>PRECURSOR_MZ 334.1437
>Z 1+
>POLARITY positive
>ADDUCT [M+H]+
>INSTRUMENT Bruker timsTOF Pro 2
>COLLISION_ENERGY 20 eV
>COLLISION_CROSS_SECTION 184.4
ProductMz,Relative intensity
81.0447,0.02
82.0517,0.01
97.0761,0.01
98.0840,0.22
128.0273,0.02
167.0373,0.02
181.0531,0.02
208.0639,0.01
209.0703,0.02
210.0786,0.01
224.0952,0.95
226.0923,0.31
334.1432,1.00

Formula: C16H20ClN5O
Name: 1-[(5-chloropyridin-2-yl)methyl]-4-[(5-cyclopropyl-1,2,4-oxadiazol-3-yl)methyl]piperazine
Smiles: Clc1ccc(CN2CCN(Cc3noc(C4CC4)n3)CC2)nc1
